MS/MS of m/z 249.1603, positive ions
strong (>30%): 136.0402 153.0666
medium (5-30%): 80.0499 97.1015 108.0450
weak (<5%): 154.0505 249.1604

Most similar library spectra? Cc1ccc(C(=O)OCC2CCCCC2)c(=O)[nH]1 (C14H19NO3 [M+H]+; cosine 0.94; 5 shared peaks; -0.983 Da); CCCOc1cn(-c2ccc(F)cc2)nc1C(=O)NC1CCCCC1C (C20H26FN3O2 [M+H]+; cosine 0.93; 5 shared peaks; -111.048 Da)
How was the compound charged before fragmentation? [M+H]+
Mass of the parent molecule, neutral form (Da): 248.1525
Which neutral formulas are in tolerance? C7H20N8S (-0.6 ppm), C14H20N2O2 (+2.2 ppm), C12H25O3P (-4.5 ppm), C9H21ClN6 (+5.6 ppm); 7 CHNOPSFCl formulas within 10 ppm
Q: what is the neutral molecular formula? C14H20N2O2
Molecular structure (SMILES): C1CCC(C(C)NC(=O)c2ncoc2C2CC2)C1
MS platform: Bruker timsTOF Pro 2
Which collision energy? 20/40/60 eV combined
Collision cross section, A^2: 157.7
